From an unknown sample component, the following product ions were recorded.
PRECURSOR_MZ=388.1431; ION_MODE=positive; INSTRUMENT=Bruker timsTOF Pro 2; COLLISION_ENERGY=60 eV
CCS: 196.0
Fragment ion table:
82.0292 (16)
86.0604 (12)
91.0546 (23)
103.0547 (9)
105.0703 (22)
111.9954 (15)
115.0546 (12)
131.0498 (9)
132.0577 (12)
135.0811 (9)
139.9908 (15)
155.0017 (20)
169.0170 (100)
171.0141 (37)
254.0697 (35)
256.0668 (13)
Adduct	[M+H]+
Precursor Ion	C20H23ClN3O3+
Fragments	254.0697 C11H13ClN3O2+, 169.0170 C7H6ClN2O+, 155.0017 C6H4ClN2O+, 105.0703 C8H9+, 91.0546 C7H7+
Formula	C20H22ClN3O3
Smiles	COc1cccc2c1CCN(c1ncc(C(=O)N3CCOCC3)cc1Cl)C2
